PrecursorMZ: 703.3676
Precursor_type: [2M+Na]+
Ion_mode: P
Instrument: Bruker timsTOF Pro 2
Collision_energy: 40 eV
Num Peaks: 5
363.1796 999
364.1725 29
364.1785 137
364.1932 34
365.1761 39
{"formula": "C19H24N4O2", "fragments": "363.1796 C19H24N4NaO2+"}
